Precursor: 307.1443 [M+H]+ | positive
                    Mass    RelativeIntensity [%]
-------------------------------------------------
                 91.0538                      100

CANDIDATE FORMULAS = C10H20FN6O2P (+0.3 ppm), C19H18N2O2 (+0.6 ppm), C13H23ClF4O (-1.1 ppm), C14H18F4N2O (+4.9 ppm); 18 CHNOPSFCl formulas within 5 ppm
FORMULA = C19H18N2O2
DIAGNOSTIC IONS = 91.0538 = benzyl/tropylium
SMILES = CCOC(=O)c1cn(Cc2ccccc2)nc1-c1ccccc1
INSTRUMENT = Orbitrap ID-X
COLLISION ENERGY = 30% (normalized)
